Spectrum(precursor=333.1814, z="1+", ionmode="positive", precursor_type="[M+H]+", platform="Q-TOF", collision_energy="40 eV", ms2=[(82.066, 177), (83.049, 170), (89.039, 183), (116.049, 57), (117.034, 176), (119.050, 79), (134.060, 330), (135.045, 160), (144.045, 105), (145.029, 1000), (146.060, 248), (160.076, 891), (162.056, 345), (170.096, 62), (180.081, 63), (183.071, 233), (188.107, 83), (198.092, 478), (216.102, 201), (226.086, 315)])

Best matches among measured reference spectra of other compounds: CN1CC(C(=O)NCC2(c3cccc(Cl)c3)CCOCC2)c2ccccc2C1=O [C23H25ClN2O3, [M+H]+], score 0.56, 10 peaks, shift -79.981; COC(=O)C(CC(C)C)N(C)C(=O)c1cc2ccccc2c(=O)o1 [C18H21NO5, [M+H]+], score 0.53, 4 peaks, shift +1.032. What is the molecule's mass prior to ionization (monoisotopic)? 332.1736. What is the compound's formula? C18H24N2O4. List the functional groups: amide, lactam, alcohol, benzene ring. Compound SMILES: CCOC1CC(O)(CNC(=O)C2CN(C)C(=O)c3ccccc32)C1.
